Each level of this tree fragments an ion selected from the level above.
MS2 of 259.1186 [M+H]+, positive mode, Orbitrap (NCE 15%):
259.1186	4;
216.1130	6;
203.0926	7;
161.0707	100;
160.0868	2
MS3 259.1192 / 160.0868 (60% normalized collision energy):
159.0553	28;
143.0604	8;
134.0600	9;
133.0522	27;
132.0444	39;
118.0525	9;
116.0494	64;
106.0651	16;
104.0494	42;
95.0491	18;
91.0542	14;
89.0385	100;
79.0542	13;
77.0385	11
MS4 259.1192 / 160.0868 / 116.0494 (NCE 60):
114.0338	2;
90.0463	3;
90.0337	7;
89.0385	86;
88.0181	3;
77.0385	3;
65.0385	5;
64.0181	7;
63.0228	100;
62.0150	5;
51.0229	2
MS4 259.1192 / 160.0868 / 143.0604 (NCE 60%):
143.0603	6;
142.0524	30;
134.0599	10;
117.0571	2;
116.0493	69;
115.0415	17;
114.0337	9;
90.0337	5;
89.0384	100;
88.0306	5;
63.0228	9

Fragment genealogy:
C13H15N4O2+, minus C4H5NO2 gives C9H10N3+, minus CH4N2 gives C8H6N+
C13H15N4O2+, minus C4H5NO2 gives C9H10N3+, minus H3N gives C9H7N2+
What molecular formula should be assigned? C13H14N4O2. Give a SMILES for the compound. CCc1nc(CNc2cccc3c2C(=O)NC3)no1.
